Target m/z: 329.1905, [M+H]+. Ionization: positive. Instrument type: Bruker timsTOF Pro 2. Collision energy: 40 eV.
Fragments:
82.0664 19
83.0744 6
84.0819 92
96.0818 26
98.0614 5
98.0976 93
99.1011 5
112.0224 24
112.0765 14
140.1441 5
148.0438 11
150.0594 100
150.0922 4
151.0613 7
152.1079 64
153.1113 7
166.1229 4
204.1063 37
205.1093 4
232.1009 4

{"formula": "C16H28N2O3S", "smiles": "C=C1CCN(C(=O)C2CCN(S(=O)(=O)CCCC)CC2)CC1"}
